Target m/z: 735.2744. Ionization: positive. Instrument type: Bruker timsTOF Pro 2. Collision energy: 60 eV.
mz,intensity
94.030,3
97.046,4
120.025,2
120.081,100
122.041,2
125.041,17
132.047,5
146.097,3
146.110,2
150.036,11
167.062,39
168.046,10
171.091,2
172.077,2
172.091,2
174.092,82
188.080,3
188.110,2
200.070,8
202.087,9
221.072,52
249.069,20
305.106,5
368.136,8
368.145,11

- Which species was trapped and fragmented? [2M+H]+
- Neutral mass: 367.1332
- What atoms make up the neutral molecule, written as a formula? C20H18FN3O3
- Main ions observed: 221.072 C11H10FN2O2+; 200.070 C12H10NO2+; 174.092 C11H12NO+; 167.062 C8H8FN2O+; 120.081 C8H10N+
- Sum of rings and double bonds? 13
- Substructure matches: lactam, benzene ring, aryl fluoride
- What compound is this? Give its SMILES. Cc1ccc(N2CC(c3nc(COc4cccc(F)c4)no3)CC2=O)cc1
